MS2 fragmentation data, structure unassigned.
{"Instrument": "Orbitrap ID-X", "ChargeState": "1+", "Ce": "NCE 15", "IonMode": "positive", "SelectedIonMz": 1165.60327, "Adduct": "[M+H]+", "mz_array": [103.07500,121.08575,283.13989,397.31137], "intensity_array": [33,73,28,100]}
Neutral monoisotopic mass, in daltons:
1164.5928
Assign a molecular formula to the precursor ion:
C56H93O25+
Top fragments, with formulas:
397.31137 C27H41O2+; 283.13989 C11H23O8+; 121.08575 C5H13O3+
State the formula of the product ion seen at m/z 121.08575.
C5H13O3+
Mass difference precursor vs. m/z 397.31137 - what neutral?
C29H52O23
Chemical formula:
C56H92O25
Rings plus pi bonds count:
11
What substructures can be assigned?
alcohol, glycoside, steroid-type tetracycle
What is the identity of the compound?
Glyco-diosgenin
Can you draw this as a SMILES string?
CC1CCC2(OC1)OC1CC3C4CC=C5CC(OCCC(COC6OC(CO)C(OC7OC(CO)C(O)C(O)C7O)C(O)C6O)COC6OC(CO)C(OC7OC(CO)C(O)C(O)C7O)C(O)C6O)CCC5(C)C4CCC3(C)C1C2C
